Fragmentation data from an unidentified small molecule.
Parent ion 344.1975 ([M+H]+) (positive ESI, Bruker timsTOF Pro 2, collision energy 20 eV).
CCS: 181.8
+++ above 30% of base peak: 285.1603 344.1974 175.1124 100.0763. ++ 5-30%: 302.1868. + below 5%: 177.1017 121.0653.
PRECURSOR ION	C19H26N3O3+
FORMULA	C19H25N3O3
SMILES	c1cc(OC)ccc1C1(c2nc(C(C)(C)NC(C)=O)no2)CCCC1
